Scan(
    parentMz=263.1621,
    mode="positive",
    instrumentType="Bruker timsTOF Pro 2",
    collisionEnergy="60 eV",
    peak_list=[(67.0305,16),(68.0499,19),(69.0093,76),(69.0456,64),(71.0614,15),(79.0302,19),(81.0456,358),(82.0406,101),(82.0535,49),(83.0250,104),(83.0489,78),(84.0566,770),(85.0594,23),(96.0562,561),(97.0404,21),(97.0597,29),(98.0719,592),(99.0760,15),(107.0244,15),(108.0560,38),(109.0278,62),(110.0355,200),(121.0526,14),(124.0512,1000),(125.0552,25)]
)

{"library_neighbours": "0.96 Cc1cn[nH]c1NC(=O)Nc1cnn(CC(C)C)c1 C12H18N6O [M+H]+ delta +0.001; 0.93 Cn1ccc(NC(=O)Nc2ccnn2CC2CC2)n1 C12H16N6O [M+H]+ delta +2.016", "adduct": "[M+H]+", "candidate_formulas": "C12H18N6O (+2.3 ppm), C12H26N2S2 (+4.1 ppm), C11H23ClN4O (-4.6 ppm), C14H24F2S (-7.1 ppm), C16H22O3 (-7.9 ppm); 11 CHNOPSFCl formulas within 10 ppm", "formula": "C12H18N6O", "fragments": "124.0512 C5H6N3O+, 98.0719 C4H8N3+, 96.0562 C4H6N3+, 84.0566 C3H6N3+, 81.0456 C4H5N2+", "smiles": "Cc1cc(NC(=O)Nc2cnn(C(C)(C)C)c2)[nH]n1"}
